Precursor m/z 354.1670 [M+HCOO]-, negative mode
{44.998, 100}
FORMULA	C15H23N3O4
SMILES	COCCNC(=O)NCC1CCN(C(=O)c2ccoc2)CC1
INSTRUMENT	Orbitrap ID-X
COLLISION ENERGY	NCE 20
